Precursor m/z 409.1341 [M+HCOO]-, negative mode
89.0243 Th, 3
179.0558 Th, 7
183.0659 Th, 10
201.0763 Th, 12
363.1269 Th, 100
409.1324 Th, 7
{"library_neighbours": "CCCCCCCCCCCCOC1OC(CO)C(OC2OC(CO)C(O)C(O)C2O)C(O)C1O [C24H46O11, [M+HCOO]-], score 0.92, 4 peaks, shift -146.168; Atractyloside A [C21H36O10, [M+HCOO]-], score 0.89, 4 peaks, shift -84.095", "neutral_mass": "364.1369", "candidate_formulas": "C12H21F5N4OS (+0.8 ppm), C17H21FN4O2S (-2.8 ppm), C15H24O10 (-2.9 ppm); 51 CHNOPSFCl formulas within 5 ppm", "formula": "C15H24O10", "precursor_ion": "C16H25O12-", "fragments": "363.1269 C15H23O10-; 201.0763 C9H13O5-; 183.0659 C9H11O4-; 179.0558 C6H11O6-", "np_class": "Terpenoids / Monoterpenoids / Iridoids monoterpenoids", "smiles": "C1(OC2OC(CO)C(O)C(O)C2O)OC=CC2(O)C(O)CC(C)(O)C12", "name": "Harpagide", "reported_from": "Scrophularia ningpoensis, Harpagophytum procumbens, Ajuga reptans, Ajuga decumbens and 70 more", "instrument": "Orbitrap ID-X", "collision_energy": "NCE 15"}
